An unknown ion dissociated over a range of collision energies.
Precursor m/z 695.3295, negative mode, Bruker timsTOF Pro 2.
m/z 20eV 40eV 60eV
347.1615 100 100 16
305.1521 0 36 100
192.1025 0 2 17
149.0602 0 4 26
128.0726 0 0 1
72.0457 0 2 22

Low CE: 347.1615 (C18H23N2O5-) most intense. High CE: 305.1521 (C16H21N2O4-) most intense.
Adduct	[2M-H]-
Fragments	347.1615 C18H23N2O5-, 305.1521 C16H21N2O4-, 192.1025 C11H14NO2-, 72.0457 C3H6NO-
Formula	C18H24N2O5
Smiles	CCc1ccccc1C(=O)N1CCOC(CN(CC(=O)O)C(C)=O)C1
